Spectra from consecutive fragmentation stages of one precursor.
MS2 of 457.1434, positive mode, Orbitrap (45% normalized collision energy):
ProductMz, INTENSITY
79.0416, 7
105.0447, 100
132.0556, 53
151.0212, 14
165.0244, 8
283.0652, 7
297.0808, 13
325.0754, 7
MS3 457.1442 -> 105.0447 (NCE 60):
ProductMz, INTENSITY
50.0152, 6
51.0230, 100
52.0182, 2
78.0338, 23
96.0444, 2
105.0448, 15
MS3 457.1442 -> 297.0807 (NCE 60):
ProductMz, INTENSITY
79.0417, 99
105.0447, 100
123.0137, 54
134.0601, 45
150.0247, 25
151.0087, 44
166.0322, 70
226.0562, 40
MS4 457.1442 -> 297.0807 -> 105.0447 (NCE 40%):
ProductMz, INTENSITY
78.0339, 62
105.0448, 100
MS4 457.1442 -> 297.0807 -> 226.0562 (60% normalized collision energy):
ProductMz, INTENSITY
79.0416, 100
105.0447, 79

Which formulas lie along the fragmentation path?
C24H21N6O2S+ -(C9H8N2O)-> C15H13N4OS+
adduct: [M+H]+
formula: C24H20N6O2S
class: Organoheterocyclic compounds > Azoles > Oxadiazoles
smiles: COc1ccc(-n2c(SCc3nc(-c4ccc(C)cc4)no3)nnc2-c2ccncc2)cc1
name: JW74
